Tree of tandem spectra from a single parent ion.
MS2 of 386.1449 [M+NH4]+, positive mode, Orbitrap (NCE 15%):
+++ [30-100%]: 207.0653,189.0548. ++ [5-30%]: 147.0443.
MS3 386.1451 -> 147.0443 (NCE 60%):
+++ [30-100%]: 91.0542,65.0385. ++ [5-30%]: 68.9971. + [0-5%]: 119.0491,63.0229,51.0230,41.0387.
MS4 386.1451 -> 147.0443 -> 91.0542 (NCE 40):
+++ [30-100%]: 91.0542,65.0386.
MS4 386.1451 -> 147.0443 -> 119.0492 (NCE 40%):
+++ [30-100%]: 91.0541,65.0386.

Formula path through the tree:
C17H24NO9+ -(C8H17NO7)-> C9H7O2+ -(C2O2)-> C7H7+
C17H24NO9+ -(C8H17NO7)-> C9H7O2+ -(CO)-> C8H7O+
Proposed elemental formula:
C17H20O9
Enter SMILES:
O=C(O)CCc1cc2ccoc2cc1OC1OC(CO)C(O)C(O)C1O
What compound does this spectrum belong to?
Cnidioside A
Family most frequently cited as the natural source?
Apiaceae
